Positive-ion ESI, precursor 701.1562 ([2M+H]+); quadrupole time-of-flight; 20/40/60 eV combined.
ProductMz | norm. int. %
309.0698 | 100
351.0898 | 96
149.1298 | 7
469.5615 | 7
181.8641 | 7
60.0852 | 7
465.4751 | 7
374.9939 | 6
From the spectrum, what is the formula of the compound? C13H14ClF3N4O2.
